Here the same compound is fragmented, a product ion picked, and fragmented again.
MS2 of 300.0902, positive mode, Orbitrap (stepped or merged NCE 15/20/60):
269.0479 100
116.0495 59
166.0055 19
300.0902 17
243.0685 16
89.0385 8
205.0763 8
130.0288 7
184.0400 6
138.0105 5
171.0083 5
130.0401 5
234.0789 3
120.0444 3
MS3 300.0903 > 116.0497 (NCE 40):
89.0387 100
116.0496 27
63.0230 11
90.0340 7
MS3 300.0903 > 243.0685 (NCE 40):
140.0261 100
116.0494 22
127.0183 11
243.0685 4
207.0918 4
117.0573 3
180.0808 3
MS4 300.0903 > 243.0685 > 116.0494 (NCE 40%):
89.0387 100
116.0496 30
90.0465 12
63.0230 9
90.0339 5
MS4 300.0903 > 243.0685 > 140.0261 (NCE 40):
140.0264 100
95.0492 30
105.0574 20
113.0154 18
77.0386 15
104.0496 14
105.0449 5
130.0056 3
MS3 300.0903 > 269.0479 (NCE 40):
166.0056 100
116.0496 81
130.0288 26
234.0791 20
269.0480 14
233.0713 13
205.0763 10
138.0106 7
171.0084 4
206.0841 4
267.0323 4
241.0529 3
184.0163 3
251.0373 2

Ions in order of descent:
C16H15ClN3O+ -(C8H9ClN2O)-> C8H6N+
C16H15ClN3O+ -(C2H3NO)-> C14H12ClN2+ -(C6H6ClN)-> C8H6N+
C16H15ClN3O+ -(C2H3NO)-> C14H12ClN2+ -(C7H5N)-> C7H7ClN+
C16H15ClN3O+ -(CH5N)-> C15H10ClN2O+
ADDUCT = [M+H]+
FORMULA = C16H14ClN3O
SMILES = CNC(=O)c1cc(Cl)ccc1NCc1ccc(C#N)cc1
